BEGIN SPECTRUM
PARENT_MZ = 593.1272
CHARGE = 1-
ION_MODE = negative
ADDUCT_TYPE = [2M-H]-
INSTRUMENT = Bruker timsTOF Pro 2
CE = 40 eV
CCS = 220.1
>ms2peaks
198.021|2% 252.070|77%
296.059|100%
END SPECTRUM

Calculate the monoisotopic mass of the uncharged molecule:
297.0671
Candidate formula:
C13H15NO5S
Give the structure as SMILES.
O=C(O)C1CCN(S(=O)(=O)c2ccc3c(c2)CCO3)C1
